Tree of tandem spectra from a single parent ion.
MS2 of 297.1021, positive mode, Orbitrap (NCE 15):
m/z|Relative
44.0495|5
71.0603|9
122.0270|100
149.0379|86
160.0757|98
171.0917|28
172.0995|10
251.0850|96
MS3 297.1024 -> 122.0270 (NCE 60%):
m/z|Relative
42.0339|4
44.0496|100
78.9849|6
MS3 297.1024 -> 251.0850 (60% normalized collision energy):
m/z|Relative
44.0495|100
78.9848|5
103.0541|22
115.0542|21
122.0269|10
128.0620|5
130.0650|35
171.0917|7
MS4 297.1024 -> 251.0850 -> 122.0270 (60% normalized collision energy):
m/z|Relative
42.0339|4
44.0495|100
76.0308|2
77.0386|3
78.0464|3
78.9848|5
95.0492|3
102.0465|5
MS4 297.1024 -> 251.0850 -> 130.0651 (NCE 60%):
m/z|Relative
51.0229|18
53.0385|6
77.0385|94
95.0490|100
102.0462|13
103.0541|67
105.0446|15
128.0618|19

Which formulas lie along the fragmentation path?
C12H17N4O3S+ -(C9H9N3O)-> C3H8NO2S+
C12H17N4O3S+ -(H2N2O)-> C12H15N2O2S+ -(C9H7N)-> C3H8NO2S+
Fragmented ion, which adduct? [M+H]+. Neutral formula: C12H16N4O3S. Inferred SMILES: CS(=O)(=O)NCCn1cc(C(O)c2ccccc2)nn1.
